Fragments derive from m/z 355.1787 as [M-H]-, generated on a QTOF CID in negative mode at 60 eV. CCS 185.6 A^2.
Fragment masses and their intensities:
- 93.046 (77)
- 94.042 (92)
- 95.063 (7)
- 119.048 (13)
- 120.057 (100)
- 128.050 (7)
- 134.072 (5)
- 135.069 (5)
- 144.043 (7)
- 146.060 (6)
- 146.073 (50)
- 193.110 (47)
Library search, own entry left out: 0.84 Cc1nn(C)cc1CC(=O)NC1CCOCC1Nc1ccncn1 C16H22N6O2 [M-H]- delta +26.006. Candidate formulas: C19H24N4O3 (+3.2 ppm), C13H26F2N4O5 (-3.2 ppm), C15H28F3N2O2P (+5.4 ppm), C16H30F2O4S (+7.6 ppm), C19H27ClF2N2 (+8.1 ppm); 49 CHNOPSFCl formulas within 10 ppm. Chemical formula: C19H24N4O3. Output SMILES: c1ccc(OC)c(CCC(=O)NC2CCOCC2Nc2ccncn2)c1. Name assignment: 3-(2-methoxyphenyl)-N-[(3S,4S)-3-[(pyrimidin-4-yl)amino]oxan-4-yl]propanamide.
